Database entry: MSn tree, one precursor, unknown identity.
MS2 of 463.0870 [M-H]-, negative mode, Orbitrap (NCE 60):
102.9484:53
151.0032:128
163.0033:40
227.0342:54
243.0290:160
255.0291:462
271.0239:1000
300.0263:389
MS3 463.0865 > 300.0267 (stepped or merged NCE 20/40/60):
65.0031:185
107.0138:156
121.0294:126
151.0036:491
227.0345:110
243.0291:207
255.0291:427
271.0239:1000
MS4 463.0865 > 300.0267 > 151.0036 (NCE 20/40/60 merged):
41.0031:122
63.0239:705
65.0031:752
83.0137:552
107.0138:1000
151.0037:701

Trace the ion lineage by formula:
C21H19O12- -(C6H11O5)-> C15H8O7-
What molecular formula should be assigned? C21H20O12
Give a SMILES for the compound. O=c1c(OC2OC(CO)C(O)C(O)C2O)c(-c2ccc(O)c(O)c2)oc2cc(O)cc(O)c12
Isolated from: Hypericum perforatum, Malus pumila, Malus domestica, Crataegus monogyna and others
